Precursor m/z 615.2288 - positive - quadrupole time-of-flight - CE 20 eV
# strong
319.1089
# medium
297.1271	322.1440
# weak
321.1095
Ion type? [2M+Na]+
Monoisotopic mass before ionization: 296.1195
What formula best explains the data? C14H20N2O3S
Elemental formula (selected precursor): C28H40N4NaO6S2+
Annotate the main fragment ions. 319.1089 C14H20N2NaO3S+
